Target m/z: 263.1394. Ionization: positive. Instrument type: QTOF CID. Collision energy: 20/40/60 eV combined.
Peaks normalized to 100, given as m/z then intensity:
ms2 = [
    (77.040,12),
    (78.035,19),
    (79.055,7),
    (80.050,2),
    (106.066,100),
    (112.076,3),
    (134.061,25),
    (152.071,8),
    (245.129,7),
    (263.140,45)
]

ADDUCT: [M+H]+
NEUTRAL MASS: 262.1317
PRECURSOR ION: C14H19N2O3+
FRAGMENTS: 245.129 C14H17N2O2+, 134.061 C8H8NO+, 112.076 C6H10NO+, 106.066 C7H8N+, 79.055 C6H7+, 78.035 C5H4N+, 77.040 C6H5+
NEUTRAL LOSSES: H2O (water) to 245.129
FORMULA: C14H18N2O3
SMILES: CCc1cccnc1C(=O)N1CC(C)C(C(=O)O)C1
